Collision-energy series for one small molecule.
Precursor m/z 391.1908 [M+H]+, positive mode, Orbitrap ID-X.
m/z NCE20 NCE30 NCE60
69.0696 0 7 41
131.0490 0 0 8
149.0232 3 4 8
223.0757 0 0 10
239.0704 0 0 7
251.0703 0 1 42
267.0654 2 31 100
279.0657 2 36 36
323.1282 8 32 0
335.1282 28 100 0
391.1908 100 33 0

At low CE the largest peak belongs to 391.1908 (C25H27O4+); by high CE, 267.0654 (C16H11O4+) is largest.
1. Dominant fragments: 335.1282 C21H19O4+; 323.1282 C20H19O4+; 279.0657 C17H11O4+; 267.0654 C16H11O4+; 251.0703 C16H11O3+; 223.0757 C15H11O2+; 69.0696 C5H9+
2. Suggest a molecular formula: C25H26O4
3. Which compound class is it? Isoflav-2-enes
4. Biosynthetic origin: Shikimates and Phenylpropanoids > Isoflavonoids > Isoflavones
5. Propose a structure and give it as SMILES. CC(C)=CCc1cc(-c2coc3c(CC=C(C)C)c(O)ccc3c2=O)ccc1O
6. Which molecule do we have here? Erysubin f
7. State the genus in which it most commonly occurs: Erythrina
